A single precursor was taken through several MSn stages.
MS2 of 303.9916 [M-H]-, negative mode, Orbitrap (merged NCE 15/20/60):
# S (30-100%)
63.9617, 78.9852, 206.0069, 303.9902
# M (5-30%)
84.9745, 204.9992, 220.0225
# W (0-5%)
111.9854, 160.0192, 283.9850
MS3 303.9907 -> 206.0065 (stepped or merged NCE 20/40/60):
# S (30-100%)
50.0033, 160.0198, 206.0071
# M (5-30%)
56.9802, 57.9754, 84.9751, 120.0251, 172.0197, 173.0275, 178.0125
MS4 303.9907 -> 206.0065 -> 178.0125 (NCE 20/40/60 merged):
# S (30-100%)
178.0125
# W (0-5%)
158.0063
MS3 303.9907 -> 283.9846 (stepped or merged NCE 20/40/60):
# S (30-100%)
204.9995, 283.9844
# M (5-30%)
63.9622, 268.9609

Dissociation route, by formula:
C11H8F2NO3S2- -(FH)-> C11H7FNO3S2-
formula: C11H9F2NO3S2
smiles: CS(=O)(=O)Nc1sccc1Oc1ccc(F)cc1F
